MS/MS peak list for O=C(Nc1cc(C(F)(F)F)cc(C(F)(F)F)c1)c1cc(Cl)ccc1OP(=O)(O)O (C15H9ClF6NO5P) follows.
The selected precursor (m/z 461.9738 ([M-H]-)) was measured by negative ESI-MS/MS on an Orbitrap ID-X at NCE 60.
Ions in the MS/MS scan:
78.9588 999 O3P-
228.0246 86 C8H4F6N-
382.0056 34 C14H7F6NO3P-
